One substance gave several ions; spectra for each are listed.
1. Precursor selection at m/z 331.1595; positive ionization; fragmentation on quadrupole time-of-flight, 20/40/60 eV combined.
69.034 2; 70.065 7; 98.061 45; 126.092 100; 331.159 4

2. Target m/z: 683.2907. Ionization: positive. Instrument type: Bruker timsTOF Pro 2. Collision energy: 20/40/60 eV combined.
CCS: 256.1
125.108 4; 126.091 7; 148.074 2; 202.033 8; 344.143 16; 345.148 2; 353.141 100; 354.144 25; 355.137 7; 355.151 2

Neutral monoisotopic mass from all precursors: 330.1522 from 331.1595 as [M+H]+; 330.1507 from 683.2907 as [2M+Na]+.
Elemental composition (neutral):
C17H22N4OS
Which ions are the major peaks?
from the [2M+Na]+ precursor, 353.141 C17H22N4NaOS+, 126.091 C7H12NO+
What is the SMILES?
Cc1ccc(-c2nnc(SCCCN3CCCC3=O)n2C)cc1
